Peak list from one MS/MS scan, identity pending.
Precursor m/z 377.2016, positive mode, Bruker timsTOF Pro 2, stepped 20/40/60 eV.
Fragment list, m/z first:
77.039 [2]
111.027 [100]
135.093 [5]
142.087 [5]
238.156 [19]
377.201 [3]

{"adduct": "[M+H]+", "formula": "C19H28N4O2S", "groups": "lactam; methoxy; secondary amine; thiophene; pyrazole", "smiles": "COCCN1C(=O)CC(CNCc2sccc2C)C1c1cnn(C)c1C"}
